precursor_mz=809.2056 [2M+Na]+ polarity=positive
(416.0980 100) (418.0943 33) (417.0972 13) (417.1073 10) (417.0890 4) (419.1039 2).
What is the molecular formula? C18H20ClN3O5. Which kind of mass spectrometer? Bruker timsTOF Pro 2. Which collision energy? 20/40/60 eV combined. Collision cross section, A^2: 257.3.
